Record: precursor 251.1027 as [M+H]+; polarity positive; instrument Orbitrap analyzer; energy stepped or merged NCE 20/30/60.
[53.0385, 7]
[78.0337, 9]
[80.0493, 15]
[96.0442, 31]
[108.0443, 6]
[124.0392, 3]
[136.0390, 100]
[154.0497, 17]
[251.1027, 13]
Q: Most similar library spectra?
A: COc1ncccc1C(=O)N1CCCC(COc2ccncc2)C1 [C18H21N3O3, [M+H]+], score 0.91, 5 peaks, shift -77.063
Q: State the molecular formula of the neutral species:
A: C12H14N2O4
Q: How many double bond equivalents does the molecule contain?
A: 7
Q: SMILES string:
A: COc1ncccc1C(=O)N1CCC(C(=O)O)C1
